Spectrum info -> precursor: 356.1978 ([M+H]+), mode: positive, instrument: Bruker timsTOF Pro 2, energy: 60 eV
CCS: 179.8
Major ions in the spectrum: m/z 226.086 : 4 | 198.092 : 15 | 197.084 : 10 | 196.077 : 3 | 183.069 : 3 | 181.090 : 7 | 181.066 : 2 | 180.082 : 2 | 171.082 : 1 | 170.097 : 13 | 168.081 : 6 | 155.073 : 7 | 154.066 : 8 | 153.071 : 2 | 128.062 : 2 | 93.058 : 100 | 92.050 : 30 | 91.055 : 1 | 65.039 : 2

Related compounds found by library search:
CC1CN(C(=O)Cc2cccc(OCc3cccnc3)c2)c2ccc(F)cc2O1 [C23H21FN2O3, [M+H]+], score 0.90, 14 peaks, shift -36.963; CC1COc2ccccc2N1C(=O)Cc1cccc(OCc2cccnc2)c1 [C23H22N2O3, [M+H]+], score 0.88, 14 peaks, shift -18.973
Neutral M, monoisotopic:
355.1896
Molecular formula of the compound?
C20H25N3O3
Any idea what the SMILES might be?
CCN(C)C(=O)C(C)NC(=O)Cc1cccc(OCc2cccnc2)c1
Can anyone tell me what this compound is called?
N-ethyl-N-methyl-2-(2-{3-[(pyridin-3-yl)methoxy]phenyl}acetamido)propanamide
